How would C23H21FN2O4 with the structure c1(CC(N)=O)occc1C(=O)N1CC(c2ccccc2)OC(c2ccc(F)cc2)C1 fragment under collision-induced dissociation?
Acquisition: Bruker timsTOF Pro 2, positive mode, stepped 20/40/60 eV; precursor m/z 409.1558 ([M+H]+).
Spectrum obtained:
m/z,相対強度 (%)
91.055,3
95.014,8
96.045,6
109.030,72
124.040,100
130.066,8
132.081,3
135.008,13
148.057,7
152.035,36
201.072,3
240.119,31
258.130,28
320.145,4
364.135,14
365.167,10
374.119,3
391.146,10
392.131,82
409.157,72
